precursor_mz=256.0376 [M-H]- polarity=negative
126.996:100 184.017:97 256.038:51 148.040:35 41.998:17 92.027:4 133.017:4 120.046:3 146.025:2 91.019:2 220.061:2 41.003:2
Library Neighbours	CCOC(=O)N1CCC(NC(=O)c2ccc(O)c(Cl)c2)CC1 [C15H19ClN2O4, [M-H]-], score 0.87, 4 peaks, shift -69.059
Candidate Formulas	C8H14F2NO2PS (-0.8 ppm), C10H12NO5P (-1.7 ppm), C11H12ClNO4 (-2.4 ppm), C10H12FN3S2 (-3.1 ppm), C12H7N3O4 (+4.7 ppm); 13 CHNOPSFCl formulas within 5 ppm
Formula	C11H12ClNO4
Fragments	184.017 C8H7ClNO2-; 148.040 C8H6NO2-; 133.017 C7H3NO2-; 126.996 C6H4ClO-; 41.998 CNO-
Diagnostic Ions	41.998 = cyanate
Smiles	CN(CCC(=O)O)C(=O)c1cc(O)ccc1Cl
Instrument	Orbitrap ID-X, MSn scans merged into one pseudo-MS2
Collision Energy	stepped or merged NCE 20/30/40/60
